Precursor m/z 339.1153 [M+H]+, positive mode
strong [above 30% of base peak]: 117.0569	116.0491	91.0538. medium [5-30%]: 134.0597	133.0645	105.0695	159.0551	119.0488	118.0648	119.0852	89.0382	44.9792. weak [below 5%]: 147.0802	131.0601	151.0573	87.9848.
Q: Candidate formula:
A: C19H18N2O2S
Q: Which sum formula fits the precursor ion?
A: C19H19N2O2S+
Q: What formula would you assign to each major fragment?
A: 159.0551 C9H7N2O+, 133.0645 C9H9O+, 119.0852 C9H11+, 119.0488 C8H7O+, 105.0695 C8H9+, 91.0538 C7H7+, 89.0382 C7H5+, 44.9792 CHS+
Q: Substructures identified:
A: ketone; thioether; benzene ring
Q: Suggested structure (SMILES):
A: n1nc(-c2ccccc2C)oc1SCC(=O)c1cc(C)ccc1C
Q: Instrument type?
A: Orbitrap ID-X
Q: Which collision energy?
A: 60% (normalized)
